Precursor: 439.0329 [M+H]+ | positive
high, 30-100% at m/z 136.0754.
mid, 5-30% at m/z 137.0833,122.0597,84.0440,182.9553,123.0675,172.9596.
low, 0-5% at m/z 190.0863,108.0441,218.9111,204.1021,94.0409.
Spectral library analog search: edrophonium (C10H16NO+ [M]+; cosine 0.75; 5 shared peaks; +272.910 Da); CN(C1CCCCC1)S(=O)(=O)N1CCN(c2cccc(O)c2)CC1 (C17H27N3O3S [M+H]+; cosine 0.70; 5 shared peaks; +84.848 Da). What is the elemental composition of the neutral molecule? C18H19BrN2O4S. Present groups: lactam; methoxy; sulfonamide; benzene ring; aryl bromide. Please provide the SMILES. COc1ccc(N2CC(CNS(=O)(=O)c3ccc(Br)cc3)CC2=O)cc1. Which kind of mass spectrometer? Orbitrap ID-X. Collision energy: NCE 60.
